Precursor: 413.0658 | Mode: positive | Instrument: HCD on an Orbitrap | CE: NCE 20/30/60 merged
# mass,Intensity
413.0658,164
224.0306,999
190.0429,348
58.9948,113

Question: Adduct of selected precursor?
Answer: [M+H]+
Question: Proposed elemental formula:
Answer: C18H16N6S3
Question: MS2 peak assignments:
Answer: 224.0306 C9H10N3S2+; 190.0429 C9H8N3S+
Question: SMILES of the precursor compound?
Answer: Nc1nc(SCc2nnc(Nc3ccccc3)s2)nc2sc3c(c12)CCC3
